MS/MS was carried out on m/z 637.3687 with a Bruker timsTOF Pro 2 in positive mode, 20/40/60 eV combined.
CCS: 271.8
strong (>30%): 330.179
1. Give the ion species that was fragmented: [2M+Na]+
2. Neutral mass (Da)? 307.1896
3. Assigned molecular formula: C16H25N3O3
